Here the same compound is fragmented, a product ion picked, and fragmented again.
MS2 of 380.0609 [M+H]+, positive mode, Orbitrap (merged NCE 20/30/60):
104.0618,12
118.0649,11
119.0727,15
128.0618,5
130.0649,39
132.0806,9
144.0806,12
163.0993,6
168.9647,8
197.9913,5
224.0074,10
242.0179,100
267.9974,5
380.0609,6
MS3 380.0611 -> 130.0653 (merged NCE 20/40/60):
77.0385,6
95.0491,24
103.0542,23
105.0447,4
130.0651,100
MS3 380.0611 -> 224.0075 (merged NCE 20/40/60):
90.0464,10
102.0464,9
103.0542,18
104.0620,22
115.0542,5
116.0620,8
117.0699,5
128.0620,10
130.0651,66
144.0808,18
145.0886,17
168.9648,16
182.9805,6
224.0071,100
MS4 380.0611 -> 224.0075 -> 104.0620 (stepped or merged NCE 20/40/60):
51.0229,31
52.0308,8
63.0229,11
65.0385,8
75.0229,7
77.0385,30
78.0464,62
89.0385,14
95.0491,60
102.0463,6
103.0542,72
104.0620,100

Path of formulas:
C16H19BrN3O3+ -(C7H11BrN2O3)-> C9H8N+
C16H19BrN3O3+ -(C6H8N2O3)-> C10H11BrN+ -(C2H3BrN)-> C8H8+
Which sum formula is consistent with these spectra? C16H18BrN3O3. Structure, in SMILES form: Cc1cc(CNC(=O)N2CCOC(c3ccccc3Br)C2)on1.
